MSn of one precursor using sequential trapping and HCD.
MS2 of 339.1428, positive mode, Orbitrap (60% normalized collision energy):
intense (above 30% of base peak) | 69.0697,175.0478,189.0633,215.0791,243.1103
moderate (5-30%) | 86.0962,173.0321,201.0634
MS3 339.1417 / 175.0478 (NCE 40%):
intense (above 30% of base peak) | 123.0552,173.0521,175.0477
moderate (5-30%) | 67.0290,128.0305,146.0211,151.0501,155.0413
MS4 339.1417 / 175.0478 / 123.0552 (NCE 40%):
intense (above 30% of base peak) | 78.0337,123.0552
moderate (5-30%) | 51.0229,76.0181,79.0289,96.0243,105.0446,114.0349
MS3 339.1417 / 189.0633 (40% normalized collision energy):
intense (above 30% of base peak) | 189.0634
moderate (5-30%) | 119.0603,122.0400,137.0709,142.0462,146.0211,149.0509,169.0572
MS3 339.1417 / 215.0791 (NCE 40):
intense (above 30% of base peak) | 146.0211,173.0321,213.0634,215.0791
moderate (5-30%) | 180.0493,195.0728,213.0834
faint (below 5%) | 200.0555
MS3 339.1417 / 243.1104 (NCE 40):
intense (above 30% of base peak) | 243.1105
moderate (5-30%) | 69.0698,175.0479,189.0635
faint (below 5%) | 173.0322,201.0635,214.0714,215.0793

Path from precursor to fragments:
C16H18F3N4O+, minus C9H12N2O gives C7H6F3N2+
C16H18F3N4O+, minus C8H10N2O gives C8H8F3N2+
C16H18F3N4O+, minus C6H8N2O gives C10H10F3N2+
C16H18F3N4O+, minus C4H4N2O gives C12H14F3N2+
Question: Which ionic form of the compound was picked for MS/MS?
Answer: [M+H]+
Question: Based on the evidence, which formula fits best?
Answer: C16H17F3N4O
Question: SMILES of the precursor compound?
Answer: FC(F)(F)c1cc(N2CCC(COc3cnccn3)CC2)ccn1
